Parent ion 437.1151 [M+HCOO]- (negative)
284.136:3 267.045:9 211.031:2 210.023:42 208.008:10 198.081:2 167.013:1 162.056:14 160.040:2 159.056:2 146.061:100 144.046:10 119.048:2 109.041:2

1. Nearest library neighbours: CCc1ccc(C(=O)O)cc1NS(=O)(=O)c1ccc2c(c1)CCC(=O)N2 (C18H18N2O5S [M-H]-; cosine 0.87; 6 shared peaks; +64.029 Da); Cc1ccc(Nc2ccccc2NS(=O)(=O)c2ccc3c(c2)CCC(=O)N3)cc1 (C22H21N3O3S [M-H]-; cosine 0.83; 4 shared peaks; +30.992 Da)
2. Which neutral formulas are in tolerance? C11H26Cl2N6O3S (+1.2 ppm), C15H23ClFN4O3P (-2.9 ppm), C17H20N4O5S (+3.7 ppm); 161 CHNOPSFCl formulas within 10 ppm
3. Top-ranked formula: C17H20N4O5S
4. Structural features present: lactam, alcohol, sulfonamide, benzene ring, pyrrolidine
5. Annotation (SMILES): C1(=O)NCCc2ccc(S(=O)(=O)N3CC(O)CC3c3nc(CC)no3)cc21
6. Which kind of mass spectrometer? Bruker timsTOF Pro 2
7. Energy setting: 60 eV
8. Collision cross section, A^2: 276.6
